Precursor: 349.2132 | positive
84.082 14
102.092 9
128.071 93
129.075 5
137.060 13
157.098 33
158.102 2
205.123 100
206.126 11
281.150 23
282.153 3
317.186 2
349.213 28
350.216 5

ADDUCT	[M+H]+
FORMULA	C19H28N2O4
DIAGNOSTIC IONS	84.082 = tetrahydropyridinium (piperidine type)
SMILES	COc1ccc(CNC(=O)N2CCCC(O)C2)cc1OC1CCCC1
NAME	N-{[3-(cyclopentyloxy)-4-methoxyphenyl]methyl}-3-hydroxypiperidine-1-carboxamide
INSTRUMENT	Bruker timsTOF Pro 2
COLLISION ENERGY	20 eV
CCS	189.5
